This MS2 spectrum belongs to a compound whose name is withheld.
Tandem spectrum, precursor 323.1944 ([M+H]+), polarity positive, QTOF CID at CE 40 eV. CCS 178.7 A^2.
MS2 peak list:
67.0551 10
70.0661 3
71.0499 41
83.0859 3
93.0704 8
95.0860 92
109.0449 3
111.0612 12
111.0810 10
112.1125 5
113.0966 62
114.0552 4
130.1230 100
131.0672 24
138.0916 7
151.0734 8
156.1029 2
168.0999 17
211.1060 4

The [M+H]+ assignment implies a neutral mass of 323.1944 - 1.0073 = 322.1871 Da.
Mass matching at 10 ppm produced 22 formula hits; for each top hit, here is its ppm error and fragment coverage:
C15H25F3N2O2 +1.0 ppm, 86%
C13H22N8O2 +1.7 ppm, 77%
C18H24F2N2O +4.5 ppm, 78%
C15H28F2N2OS -6.0 ppm, 77%
m/z 168.0999 is explained by C15H25F3N2O2 as C7H13F3N+; no subformula of C18H24F2N2O matches it.
Formula C15H25F3N2O2 matches the most product ion signal (+1.0 ppm, 3 rings plus double bonds).
My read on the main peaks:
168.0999 C7H13F3N+, loss of C8H13NO2
151.0734 C7H10F3+, loss of C8H16N2O2
131.0672 C7H9F2+, loss of C8H17FN2O2
130.1230 C7H16NO+, loss of C8H10F3NO
113.0966 C7H13O+, loss of C8H13F3N2O
111.0810 C7H11O+, loss of C8H15F3N2O
95.0860 C7H11+, loss of C8H15F3N2O2
71.0499 C4H7O+, loss of C11H19F3N2O
67.0551 C5H7+, loss of C10H19F3N2O2
Substructure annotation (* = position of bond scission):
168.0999 *NC1CCC(C(F)(F)F)CC1
151.0734 *C1CCC(C(F)(F)F)CC1
130.1230 *NCCC1CCCCO1
113.0966 *CCC1CCCCO1
Compound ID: 1-[2-(oxan-2-yl)ethyl]-3-[4-(trifluoromethyl)cyclohexyl]urea; molecular formula C15H25F3N2O2; SMILES O=C(NCCC1CCCCO1)NC1CCC(C(F)(F)F)CC1
